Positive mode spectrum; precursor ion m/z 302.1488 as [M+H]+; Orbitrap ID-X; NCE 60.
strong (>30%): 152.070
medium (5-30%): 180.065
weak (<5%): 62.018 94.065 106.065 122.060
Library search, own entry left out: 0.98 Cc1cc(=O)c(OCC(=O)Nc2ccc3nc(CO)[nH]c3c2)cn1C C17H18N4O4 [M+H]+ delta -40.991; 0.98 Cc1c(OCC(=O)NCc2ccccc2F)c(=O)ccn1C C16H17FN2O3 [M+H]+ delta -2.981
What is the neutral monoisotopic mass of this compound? 301.1426
Possible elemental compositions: C9H16FN9O2 (+1.4 ppm), C16H19N3O3 (-3.7 ppm), C14H18F3N3O (+4.4 ppm), C8H21ClFN7O2 (-4.7 ppm); 15 CHNOPSFCl formulas within 5 ppm
Write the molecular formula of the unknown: C16H19N3O3
What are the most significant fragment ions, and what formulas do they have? 180.065 C9H10NO3+; 152.070 C8H10NO2+; 122.060 C7H8NO+
What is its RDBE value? 9
Which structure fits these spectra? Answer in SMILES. COc1cn(CC(=O)NCCc2ccccn2)c(C)cc1=O
So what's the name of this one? 2-(5-methoxy-2-methyl-4-oxopyridin-1(4H)-yl)-N-(2-(pyridin-2-yl)ethyl)acetamide
